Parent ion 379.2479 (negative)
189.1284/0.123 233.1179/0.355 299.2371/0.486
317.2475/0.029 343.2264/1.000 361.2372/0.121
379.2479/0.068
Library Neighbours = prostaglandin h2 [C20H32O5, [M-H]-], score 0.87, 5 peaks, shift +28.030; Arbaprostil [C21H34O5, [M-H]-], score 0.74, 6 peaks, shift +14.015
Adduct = [M-H]-
Formula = C22H36O5
Neutral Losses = H2O (water) to 361.2372; H4O2 (two waters) to 343.2264
Smiles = CCCCC(C)CC(O)C=CC1C(O)CC(=O)C1CCCCC=CC(=O)O
Name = Limaprost
Instrument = Orbitrap ID-X
Collision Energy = 15% (normalized)
